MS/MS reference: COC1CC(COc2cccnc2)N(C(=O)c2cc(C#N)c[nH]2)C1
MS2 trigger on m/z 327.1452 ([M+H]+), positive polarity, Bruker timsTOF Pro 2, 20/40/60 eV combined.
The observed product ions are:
{"masses": [65.0391,82.0655,91.0316,96.0452,106.0651,114.0936,119.0255,213.1187,232.1089,233.1081], "heights": [4,16,3,12,3,11,12,4,100,4]}
